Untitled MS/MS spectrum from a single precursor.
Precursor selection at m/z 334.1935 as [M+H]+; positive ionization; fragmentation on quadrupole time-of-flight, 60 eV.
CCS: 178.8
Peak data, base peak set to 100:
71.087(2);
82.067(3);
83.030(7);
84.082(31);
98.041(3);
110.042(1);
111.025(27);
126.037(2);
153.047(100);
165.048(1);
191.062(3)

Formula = C18H24FN3O2
Smiles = C(C)C(CC)C(=O)N1CCC(Nc2nc3cc(F)ccc3o2)CC1
